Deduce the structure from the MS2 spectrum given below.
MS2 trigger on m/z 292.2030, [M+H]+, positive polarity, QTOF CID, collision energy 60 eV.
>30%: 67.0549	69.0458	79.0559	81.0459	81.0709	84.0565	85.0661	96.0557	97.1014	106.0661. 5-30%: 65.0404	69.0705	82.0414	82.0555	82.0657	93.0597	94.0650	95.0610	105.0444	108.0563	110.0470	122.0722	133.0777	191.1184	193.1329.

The [M+H]+ assignment implies a neutral mass of 292.2030 - 1.0073 = 291.1957 Da.
We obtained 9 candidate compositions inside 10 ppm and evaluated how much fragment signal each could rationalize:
C13H26FN3O3 -0.3 ppm, 70%
C9H25N9S +1.2 ppm, 74%
C16H25N3O2 +3.6 ppm, 98%
C11H23F2N7 -8.8 ppm, 74%
C9H22FN9O +8.9 ppm, 87%
Fragment-based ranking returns C16H25N3O2; error = +3.6 ppm, RDBE = 6.
My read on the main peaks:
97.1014 C7H13+, loss of C9H13N3O2
96.0557 C4H6N3+, loss of C12H20O2
85.0661 C5H9O+, loss of C11H17N3O
84.0565 C3H6N3+, loss of C13H20O2
81.0709 C6H9+, loss of C10H17N3O2
79.0559 C6H7+, loss of C10H19N3O2
67.0549 C5H7+, loss of C11H19N3O2
Substructures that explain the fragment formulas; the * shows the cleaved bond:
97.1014 *CC1CCC(C)C1
96.0557 *Cn1cc(N*)cn1
85.0661 *CC1CCCO1
84.0565 *Nc1cnn(*)c1
The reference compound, C1CCC(Cn2cc(NC(=O)CC3CCC(C)C3)cn2)O1, has the formula C16H25N3O2.
